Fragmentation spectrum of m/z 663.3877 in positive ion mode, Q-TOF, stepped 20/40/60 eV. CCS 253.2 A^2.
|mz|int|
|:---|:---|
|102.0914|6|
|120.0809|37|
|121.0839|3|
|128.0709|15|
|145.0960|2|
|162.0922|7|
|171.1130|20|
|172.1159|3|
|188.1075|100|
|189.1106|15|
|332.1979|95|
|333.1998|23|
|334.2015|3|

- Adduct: [2M+H]+
- What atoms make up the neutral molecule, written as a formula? C18H25N3O3
- Note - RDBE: 8
- Molecular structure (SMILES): CC(NC(=O)N1CCOCC1C)c1ccc(NC(=O)C2CC2)cc1
